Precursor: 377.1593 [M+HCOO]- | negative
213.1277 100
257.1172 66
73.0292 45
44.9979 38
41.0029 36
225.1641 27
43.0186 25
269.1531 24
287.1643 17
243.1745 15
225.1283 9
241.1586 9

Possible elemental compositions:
C12H27ClF2N4S (-0.6 ppm), C13H17FN10 (-3.2 ppm), C17H23F3O3 (+3.5 ppm), C19H24O5 (-3.8 ppm); 23 CHNOPSFCl formulas within 5 ppm
Based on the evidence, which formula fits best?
C19H24O5
Any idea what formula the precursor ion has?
C20H25O7-
So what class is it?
Lipids and lipid-like molecules > Prenol lipids > Diterpenoids
Which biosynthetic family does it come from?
Terpenoids; Diterpenoids
Q: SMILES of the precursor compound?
C1C2CCC3C1(CC2=C)C(C(=O)O)C1C32CCC(O)C1(C)C(=O)O2
Substance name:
Gibberellin A4
Organisms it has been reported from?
Pisum sativum, Pinus sylvestris and others
Instrument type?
Orbitrap ID-X
CE:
NCE 60%
